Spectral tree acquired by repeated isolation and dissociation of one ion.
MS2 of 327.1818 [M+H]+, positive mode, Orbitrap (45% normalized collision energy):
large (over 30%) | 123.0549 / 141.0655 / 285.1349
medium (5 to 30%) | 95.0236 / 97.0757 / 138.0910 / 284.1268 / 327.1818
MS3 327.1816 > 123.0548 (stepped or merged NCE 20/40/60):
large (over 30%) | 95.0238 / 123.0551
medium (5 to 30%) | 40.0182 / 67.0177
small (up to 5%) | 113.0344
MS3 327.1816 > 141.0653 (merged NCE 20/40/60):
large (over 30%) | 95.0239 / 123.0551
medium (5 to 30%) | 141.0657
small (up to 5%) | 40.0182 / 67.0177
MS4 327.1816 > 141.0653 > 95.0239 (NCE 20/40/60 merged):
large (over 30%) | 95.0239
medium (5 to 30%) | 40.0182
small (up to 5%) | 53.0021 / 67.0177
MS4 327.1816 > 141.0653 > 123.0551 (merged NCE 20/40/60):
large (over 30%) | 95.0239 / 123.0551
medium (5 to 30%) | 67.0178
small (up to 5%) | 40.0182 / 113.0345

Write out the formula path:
C18H23N4O2+ -(C12H16N2O)-> C6H7N2O+
Question: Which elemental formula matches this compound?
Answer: C18H22N4O2
Question: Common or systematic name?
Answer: 1-ETHYL-N-(2-OXO-1-PROPYL-1,2,3,4-TETRAHYDROQUINOLIN-6-YL)-1H-PYRAZOLE-3-CARBOXAMIDE
Question: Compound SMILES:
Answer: CCCN1C(=O)CCc2cc(NC(=O)c3ccn(CC)n3)ccc21
